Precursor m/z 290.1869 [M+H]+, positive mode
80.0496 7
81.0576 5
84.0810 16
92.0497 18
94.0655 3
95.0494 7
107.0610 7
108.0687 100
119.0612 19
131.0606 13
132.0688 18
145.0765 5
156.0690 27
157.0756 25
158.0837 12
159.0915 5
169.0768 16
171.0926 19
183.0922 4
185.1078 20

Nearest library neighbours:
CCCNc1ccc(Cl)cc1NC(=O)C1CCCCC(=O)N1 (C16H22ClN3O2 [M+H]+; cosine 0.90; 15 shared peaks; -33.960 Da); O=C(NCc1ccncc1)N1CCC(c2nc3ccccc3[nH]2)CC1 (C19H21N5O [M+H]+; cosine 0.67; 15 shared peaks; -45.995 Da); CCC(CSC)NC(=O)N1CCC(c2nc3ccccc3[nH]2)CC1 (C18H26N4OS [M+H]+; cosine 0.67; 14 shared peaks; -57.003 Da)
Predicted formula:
C16H23N3O2
Determine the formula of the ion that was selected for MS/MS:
C16H24N3O2+
Annotate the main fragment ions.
185.1078 C12H13N2+; 157.0756 C10H9N2+; 156.0690 C10H8N2+; 119.0612 C7H7N2+; 108.0687 C6H8N2+
Write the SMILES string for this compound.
CCCNc1ccccc1NC(=O)C1CCCCC(=O)N1
Which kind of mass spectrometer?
Bruker timsTOF Pro 2
Collision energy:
60 eV
CCS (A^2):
171.9
